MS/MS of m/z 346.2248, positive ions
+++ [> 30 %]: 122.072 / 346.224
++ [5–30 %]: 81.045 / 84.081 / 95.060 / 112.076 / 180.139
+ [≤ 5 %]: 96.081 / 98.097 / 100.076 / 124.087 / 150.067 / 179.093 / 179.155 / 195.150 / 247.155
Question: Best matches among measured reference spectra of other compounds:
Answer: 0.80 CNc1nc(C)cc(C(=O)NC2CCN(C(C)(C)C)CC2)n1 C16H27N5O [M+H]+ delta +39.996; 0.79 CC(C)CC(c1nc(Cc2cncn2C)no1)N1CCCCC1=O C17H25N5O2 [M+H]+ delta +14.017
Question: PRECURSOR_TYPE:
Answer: [M+H]+
Question: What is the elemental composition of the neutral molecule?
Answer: C18H27N5O2
Question: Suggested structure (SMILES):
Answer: CNc1nc(C)cc(C(=O)N2CCC(CN3CCCCC3=O)CC2)n1
Question: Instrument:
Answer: Bruker timsTOF Pro 2
Question: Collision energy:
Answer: 20/40/60 eV combined
Question: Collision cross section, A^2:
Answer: 182.6
